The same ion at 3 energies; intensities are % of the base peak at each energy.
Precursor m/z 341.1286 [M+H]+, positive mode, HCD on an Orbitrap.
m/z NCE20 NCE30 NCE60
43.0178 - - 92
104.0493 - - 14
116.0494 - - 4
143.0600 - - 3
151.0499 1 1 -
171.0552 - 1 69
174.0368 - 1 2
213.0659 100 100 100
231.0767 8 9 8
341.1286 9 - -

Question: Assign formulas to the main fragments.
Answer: 213.0659 C12H9N2O2+; 171.0552 C10H7N2O+; 43.0178 C2H3O+
Question: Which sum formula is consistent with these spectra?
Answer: C22H16N2O2
Question: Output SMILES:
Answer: c12ccccc1c(C(=O)c1cn(-c3ccccc3)nc1C(C)=O)ccc2
